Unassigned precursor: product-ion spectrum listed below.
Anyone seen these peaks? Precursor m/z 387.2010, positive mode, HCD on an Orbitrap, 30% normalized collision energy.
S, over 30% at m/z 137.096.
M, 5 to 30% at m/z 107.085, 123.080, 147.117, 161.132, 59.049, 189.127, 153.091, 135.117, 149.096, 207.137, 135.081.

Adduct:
[M+H]+
Neutral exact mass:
386.1941
Elemental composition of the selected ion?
C19H31O8+
Which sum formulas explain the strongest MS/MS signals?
137.096 C9H13O+, 123.080 C8H11O+, 107.085 C8H11+
What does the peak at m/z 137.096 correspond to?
C9H13O+
Which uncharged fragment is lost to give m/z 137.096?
C10H18O7
Formula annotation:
C19H30O8
Calc. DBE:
5
Compound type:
Lipids and lipid-like molecules > Fatty Acyls > Fatty acyl glycosides
Metabolite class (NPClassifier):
Terpenoids > Apocarotenoids
Functional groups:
ketone; alcohol; glycoside
Identify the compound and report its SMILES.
CC1=CC(=O)CC(C)(C)C1C=CC(CO)OC1OC(CO)C(O)C(O)C1O
Has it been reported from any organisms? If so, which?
Opuntia ficus-indica
